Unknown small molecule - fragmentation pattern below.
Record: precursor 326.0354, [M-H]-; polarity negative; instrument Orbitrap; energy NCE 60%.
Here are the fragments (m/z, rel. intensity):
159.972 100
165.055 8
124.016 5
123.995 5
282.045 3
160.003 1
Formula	C15H15Cl2NO3
Groups	carboxylic acid, amide, benzene ring, aryl chloride
Smiles	O=C(O)C1C2CCC(C2)C1C(=O)Nc1ccc(Cl)c(Cl)c1
